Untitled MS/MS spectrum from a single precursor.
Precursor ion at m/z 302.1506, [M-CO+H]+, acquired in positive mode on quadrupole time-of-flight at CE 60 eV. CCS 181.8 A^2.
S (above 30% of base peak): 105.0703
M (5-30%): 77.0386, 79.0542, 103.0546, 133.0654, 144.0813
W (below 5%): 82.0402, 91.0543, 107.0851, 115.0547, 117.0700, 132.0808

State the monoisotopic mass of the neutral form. 329.1376
What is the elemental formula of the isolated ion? C16H20N3O3+
The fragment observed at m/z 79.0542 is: C6H7+
Loss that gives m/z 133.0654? C7H11N3O2
What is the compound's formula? C17H19N3O4
Structure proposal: c1cccc2c1OCCN(C(=O)c1cnn(C(C)C)c1)C2C(=O)O
